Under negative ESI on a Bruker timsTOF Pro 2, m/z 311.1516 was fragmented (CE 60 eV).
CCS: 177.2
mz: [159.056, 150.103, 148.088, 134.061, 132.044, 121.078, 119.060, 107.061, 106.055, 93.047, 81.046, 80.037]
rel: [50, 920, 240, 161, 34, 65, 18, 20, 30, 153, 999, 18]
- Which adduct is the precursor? [M-H]-
- Formulas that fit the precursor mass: C8H22FN8O2P (+0.4 ppm), C17H20N4O2 (+0.8 ppm), C16H24O6 (+5.1 ppm); 31 CHNOPSFCl formulas within 10 ppm
- Give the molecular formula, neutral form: C17H20N4O2
- Structure, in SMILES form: O=C(c1ccc(C2CC2)nc1O)N1CCCC(c2ccn[nH]2)C1
